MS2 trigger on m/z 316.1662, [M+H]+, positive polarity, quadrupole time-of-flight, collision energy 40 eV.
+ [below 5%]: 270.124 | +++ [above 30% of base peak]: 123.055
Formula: C17H21N3O3. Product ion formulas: 123.055 C6H7N2O+. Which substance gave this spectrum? ethyl 3-[4-(1,5-dimethyl-1H-pyrazole-3-amido)phenyl]propanoate. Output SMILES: CCOC(=O)CCc1ccc(NC(=O)c2cc(C)n(C)n2)cc1.
